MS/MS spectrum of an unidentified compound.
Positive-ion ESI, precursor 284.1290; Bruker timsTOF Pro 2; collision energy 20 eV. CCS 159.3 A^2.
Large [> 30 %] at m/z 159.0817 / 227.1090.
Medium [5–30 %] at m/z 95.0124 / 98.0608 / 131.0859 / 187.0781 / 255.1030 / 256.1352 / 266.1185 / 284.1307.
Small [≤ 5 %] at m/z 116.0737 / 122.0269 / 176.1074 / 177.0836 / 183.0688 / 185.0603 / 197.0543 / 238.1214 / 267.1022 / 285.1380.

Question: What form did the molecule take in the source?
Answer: [M+H-H2O]+
Question: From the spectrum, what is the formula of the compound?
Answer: C17H19NO4
Question: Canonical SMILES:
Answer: CC(C)(Cc1ccccc1)C(=O)NCc1ccc(C(=O)O)o1
